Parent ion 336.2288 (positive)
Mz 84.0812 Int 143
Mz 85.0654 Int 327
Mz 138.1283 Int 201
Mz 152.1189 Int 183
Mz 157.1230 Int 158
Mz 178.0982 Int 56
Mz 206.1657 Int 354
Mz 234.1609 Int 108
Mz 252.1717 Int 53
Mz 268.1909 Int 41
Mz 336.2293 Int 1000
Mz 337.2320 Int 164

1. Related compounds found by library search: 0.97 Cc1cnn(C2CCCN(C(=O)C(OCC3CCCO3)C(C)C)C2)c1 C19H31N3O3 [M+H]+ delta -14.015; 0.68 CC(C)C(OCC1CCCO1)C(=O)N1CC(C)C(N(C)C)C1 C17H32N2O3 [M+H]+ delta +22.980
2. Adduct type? [M+H]+
3. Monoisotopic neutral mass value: 335.2209
4. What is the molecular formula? C18H29N3O3
5. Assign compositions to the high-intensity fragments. 206.1657 C12H20N3+; 138.1283 C9H16N+; 85.0654 C5H9O+
6. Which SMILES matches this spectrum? C(C)(C)C(OCC1CCCO1)C(=O)N1CCCC(n2cccn2)C1
7. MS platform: Bruker timsTOF Pro 2
8. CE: 20/40/60 eV combined
9. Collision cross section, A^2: 176.2
